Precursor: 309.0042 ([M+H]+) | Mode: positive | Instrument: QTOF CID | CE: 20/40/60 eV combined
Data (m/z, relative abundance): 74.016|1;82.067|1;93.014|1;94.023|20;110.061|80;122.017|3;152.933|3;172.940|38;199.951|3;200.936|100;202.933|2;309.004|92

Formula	C13H10BrFN2O
Groups	amide; benzene ring; pyridine; aryl fluoride; aryl bromide
Smiles	Cc1cc(NC(=O)c2c(F)cccc2Br)ccn1
Name	2-bromo-6-fluoro-N-(2-methylpyridin-4-yl)benzamide
